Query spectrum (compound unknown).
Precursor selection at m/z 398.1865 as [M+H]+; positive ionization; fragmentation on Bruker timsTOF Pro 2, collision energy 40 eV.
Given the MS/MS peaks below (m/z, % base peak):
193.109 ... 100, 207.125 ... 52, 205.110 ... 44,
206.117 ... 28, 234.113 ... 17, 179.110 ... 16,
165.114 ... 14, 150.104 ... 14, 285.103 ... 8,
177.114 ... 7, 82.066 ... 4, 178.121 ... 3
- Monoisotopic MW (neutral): 397.1784
- formula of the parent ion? C17H28N5O4S+
- Main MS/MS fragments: 207.125 C10H15N4O+; 205.110 C10H13N4O+; 193.109 C9H13N4O+
- What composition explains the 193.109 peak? C9H13N4O+
- Name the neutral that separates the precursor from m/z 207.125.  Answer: C7H13NO3S
- Formula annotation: C17H27N5O4S
- Anyone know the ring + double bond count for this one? 7
- Present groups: amide; lactam; sulfonamide; pyrazole
- Please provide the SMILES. Cn1nccc1N1CCCC(N(CC(=O)NC2CCCC2)S(C)(=O)=O)C1=O
